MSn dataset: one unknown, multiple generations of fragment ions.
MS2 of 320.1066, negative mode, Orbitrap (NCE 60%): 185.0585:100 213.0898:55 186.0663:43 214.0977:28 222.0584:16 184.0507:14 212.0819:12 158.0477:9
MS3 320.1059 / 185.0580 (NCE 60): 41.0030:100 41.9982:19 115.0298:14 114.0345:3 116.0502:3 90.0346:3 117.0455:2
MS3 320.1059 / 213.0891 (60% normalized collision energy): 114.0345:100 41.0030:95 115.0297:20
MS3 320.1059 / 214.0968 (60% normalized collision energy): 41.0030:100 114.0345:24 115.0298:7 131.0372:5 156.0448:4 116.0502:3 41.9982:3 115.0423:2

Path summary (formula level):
C15H18N3O3S-, minus C5H11O2S gives C10H7N3O-
Q: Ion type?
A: [M-H]-
Q: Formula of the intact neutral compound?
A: C15H19N3O3S
Q: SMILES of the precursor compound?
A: CCCS(=O)(=O)Nc1cccc(-c2ccc(OCC)nn2)c1
